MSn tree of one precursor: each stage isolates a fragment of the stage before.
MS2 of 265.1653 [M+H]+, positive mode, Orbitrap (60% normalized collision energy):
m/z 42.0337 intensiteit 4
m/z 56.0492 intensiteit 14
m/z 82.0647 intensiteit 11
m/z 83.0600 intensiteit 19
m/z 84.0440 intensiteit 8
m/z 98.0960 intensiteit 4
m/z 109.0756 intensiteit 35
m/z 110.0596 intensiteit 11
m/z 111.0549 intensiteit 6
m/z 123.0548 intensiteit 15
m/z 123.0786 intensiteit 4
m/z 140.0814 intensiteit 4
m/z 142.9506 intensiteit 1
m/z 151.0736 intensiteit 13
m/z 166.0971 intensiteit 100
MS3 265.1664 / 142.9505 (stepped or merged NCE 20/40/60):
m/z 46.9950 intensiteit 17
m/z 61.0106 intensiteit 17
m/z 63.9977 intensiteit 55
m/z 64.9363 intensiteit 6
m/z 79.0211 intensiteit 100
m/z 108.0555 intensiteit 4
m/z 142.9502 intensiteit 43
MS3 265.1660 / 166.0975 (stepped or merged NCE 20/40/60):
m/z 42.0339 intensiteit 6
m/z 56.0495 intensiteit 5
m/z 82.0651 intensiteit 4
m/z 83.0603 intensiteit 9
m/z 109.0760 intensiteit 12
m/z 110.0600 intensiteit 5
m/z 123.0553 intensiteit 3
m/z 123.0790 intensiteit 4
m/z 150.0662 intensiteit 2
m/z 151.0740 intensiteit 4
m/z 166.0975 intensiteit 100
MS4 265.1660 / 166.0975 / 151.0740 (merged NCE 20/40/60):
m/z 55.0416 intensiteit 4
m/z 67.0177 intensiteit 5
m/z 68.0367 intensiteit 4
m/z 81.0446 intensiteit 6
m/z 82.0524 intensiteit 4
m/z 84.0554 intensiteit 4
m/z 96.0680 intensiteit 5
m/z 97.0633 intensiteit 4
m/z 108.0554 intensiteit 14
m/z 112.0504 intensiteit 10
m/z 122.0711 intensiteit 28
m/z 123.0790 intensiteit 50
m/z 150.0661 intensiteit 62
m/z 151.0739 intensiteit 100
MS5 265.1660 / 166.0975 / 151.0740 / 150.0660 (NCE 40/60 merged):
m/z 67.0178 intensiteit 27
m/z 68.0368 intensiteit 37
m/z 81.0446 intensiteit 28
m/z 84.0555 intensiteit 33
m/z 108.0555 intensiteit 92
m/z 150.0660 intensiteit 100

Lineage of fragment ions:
C13H21N4O2+, minus C5H9NO gives C8H12N3O+, minus CH3 gives C7H9N3O+, minus H gives C7H8N3O+
1. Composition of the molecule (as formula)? C13H20N4O2
2. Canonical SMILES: CCCC1C(=O)NCCN1c1nc(C)cc(OC)n1
